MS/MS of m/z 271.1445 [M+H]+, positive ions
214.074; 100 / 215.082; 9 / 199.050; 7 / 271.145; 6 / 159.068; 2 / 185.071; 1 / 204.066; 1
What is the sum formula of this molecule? C16H18N2O2
State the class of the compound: Quinolines and derivatives / Pyrroloquinolines
Compound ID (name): Quinolactacin A
Q: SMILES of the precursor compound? CCC(C)C1NC(=O)c2c1n(C)c1ccccc1c2=O
Has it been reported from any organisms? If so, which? Penicillium citrinum, Penicillium spathulatum
Which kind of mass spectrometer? Orbitrap ID-X
Which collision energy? 45% (normalized)
